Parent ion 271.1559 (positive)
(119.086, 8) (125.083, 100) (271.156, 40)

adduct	[M+H]+
formula	C15H18N4O
precursor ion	C15H19N4O+
smiles	c1c(C)ccc(C)c1CC(=O)Nc1nncn1C1CC1
instrument	Bruker timsTOF Pro 2
collision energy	20 eV
ccs	160.7
